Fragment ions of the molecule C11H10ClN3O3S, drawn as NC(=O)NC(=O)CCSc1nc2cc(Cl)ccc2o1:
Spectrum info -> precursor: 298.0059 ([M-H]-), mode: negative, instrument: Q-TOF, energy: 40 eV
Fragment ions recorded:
{"ms2": [[151.9910, 398], [167.0023, 67], [183.9636, 999]]}
CCS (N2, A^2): 160.7
